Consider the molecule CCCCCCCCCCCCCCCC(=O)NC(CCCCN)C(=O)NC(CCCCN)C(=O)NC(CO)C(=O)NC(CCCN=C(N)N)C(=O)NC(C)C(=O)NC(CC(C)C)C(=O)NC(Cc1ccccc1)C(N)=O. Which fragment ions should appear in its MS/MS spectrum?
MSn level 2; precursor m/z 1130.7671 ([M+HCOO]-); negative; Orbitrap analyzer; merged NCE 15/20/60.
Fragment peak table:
129.1026 999
166.0983 666
200.1396 660
201.1353 935
241.1338 996
272.2072 672
1054.7446 741
1084.7566 990
